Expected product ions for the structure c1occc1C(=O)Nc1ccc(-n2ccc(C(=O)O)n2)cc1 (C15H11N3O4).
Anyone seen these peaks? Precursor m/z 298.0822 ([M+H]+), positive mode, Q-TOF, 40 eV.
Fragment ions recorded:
95.013 (100, C5H3O2+), 141.045 (3, C9H5N2+), 187.051 (3, C10H7N2O2+), 280.072 (17, C15H10N3O3+)
